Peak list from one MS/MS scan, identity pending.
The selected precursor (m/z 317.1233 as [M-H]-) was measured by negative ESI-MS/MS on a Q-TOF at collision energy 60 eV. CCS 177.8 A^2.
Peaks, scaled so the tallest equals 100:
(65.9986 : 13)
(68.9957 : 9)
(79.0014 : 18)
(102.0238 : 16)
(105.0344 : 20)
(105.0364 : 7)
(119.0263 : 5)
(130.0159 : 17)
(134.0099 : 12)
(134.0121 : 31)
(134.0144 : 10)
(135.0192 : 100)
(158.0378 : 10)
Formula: C13H17F3N4O2
Smiles: CN(C)C1CN(C(=O)Nc2ccnc(OCC(F)(F)F)c2)C1
